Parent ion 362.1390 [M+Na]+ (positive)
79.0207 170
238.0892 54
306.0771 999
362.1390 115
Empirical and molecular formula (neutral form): C17H25NO4S. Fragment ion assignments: 306.0771 C13H17NNaO4S+, 238.0892 C12H16NO2S+. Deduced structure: c1(S(=O)(=O)NC(C(=O)OC(C)(C)C)C(C)C=C)ccc(C)cc1. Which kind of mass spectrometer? Orbitrap ID-X. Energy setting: NCE 15.
